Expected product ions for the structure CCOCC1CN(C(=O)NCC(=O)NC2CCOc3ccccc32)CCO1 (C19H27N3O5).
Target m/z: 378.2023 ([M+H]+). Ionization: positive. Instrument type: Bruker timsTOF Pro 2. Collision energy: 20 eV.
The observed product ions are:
105.0702(49) <C8H9+>
133.0654(999) <C9H9O+>
146.1184(34) <C7H16NO2+>
172.0976(75) <C8H14NO3+>
201.1242(124) <C9H17N2O3+>
229.1190(734) <C10H17N2O4+>
246.1457(186) <C10H20N3O4+>
